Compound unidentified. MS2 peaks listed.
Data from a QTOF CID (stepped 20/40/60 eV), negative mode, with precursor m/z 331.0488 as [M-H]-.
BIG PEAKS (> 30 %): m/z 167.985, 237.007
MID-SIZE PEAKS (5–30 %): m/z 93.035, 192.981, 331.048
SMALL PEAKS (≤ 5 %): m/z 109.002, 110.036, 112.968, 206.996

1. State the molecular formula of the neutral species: C12H11F3N4O2S
2. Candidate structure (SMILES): c1ccccc1OCCNC(=O)Nc1nnc(C(F)(F)F)s1
